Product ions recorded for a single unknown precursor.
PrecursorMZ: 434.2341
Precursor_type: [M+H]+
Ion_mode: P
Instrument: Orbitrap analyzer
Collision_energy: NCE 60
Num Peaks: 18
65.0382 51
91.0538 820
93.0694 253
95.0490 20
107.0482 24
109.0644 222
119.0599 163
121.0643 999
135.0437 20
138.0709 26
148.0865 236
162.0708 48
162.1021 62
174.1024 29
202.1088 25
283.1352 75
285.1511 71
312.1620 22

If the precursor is [M+H]+, then M = 434.2341 - 1.0073 = 433.2268 Da.
Mass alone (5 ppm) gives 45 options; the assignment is C25H28FN5O, error -2.2 ppm, RDBE 14.
Consistent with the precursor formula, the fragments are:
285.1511 C16H18FN4+, loss of C9H11NO
283.1352 C16H16FN4+, loss of C9H13NO
162.1021 C9H12N3+, loss of C16H17FN2O
148.0865 C8H10N3+, loss of C17H19FN2O
121.0643 C8H9O+, loss of C17H20FN5
119.0599 C7H7N2+, loss of C18H22FN3O
109.0644 C7H9O+, loss of C18H20FN5
93.0694 C7H9+, loss of C18H20FN5O
91.0538 C7H7+, loss of C18H22FN5O; benzyl/tropylium
Structural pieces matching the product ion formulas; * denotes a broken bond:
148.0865 *CN1CCc2nc(*)ncc2C1
121.0643 *Cc1ccccc1OC
109.0644 *c1ccccc1OC
93.0694 *Cc1ccccc1*
On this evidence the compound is 1-(2-FLUOROPHENYL)-4-{6-[(2-METHOXYPHENYL)METHYL]-5H,6H,7H,8H-PYRIDO[4,3-D]PYRIMIDIN-2-YL}PIPERAZINE (C25H28FN5O), SMILES COc1ccccc1CN1CCc2nc(N3CCN(c4ccccc4F)CC3)ncc2C1.
